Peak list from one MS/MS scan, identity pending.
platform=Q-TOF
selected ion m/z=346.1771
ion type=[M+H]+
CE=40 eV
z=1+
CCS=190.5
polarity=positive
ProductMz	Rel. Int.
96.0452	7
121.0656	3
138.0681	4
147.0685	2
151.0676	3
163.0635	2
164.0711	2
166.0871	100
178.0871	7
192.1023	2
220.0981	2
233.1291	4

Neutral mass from [M+H]+: 346.1771 - 1.0073 = 345.1698 Da.
Within 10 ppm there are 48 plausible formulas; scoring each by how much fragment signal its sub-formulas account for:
C18H23N3O4 +2.8 ppm, 98%
C13H24ClN7O2 +5.3 ppm, 98%
C12H24N7O3P +5.8 ppm, 100%
C11H20FN9O3 +7.3 ppm, 100%
C13H21F2N7O2 -7.7 ppm, 99%
Tied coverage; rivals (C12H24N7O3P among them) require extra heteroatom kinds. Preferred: C18H23N3O4, +2.8 ppm, RDBE 9.
Formulas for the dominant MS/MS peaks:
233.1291 C13H17N2O2+, loss of C5H7NO2
178.0871 C10H12NO2+, loss of C8H12N2O2
166.0871 C9H12NO2+, loss of C9H12N2O2
96.0452 C5H6NO+, loss of C13H18N2O3
Record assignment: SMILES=COc1cc(OC)cc(N2CCC(N(C)Cc3cnoc3C)C2=O)c1; formula=C18H23N3O4
